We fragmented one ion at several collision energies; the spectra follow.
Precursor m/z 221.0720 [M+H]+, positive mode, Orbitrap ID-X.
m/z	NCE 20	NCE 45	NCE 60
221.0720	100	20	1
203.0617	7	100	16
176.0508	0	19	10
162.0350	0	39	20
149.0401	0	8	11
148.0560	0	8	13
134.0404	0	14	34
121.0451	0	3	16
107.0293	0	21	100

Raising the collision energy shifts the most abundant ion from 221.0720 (C11H10FN2O2+) to 107.0293 (C7H4F+).
- Which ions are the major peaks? 203.0617 C11H8FN2O+, 107.0293 C7H4F+
- What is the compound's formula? C11H9FN2O2
- Any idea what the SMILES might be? c1(-c2cncn2C)cc(F)ccc1C(=O)O
